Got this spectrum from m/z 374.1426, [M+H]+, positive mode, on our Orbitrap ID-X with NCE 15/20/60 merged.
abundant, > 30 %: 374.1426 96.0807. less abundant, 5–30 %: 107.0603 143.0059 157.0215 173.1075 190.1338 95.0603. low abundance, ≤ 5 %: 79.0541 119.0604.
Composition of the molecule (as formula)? C20H21ClFN3O
Molecular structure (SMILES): O=C(CCc1ccc(F)c(Cl)c1)N1CCC2CN(c3ccccn3)CC21
